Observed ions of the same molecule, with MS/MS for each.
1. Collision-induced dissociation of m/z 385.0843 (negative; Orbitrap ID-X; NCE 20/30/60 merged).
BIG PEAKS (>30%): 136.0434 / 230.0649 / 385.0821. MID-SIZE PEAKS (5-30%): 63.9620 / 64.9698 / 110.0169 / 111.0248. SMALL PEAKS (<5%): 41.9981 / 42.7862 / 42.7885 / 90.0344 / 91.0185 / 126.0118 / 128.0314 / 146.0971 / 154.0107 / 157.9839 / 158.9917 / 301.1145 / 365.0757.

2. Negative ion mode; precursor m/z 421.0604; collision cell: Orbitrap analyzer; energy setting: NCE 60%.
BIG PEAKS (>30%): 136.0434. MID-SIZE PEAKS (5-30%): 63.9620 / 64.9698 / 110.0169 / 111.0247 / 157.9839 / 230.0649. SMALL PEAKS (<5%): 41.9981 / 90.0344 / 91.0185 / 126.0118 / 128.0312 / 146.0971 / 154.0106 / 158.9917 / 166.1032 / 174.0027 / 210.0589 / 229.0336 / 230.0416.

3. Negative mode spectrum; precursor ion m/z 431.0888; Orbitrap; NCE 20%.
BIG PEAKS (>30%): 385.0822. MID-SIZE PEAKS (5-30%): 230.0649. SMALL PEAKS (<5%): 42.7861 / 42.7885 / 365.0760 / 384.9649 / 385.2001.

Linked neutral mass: 386.0916 from 385.0843 as [M-H]-; 386.0910 from 421.0604 as [M+Cl]-; 386.0906 from 431.0888 as [M+HCOO]-
Q: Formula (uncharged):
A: C17H17F3N2O3S
Q: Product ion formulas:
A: from the [M+HCOO]- precursor, 385.0822 C17H16F3N2O3S-
Q: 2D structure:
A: CCC(C)NS(=O)(=O)c1ccc(F)c(C(=O)Nc2ccc(F)c(F)c2)c1
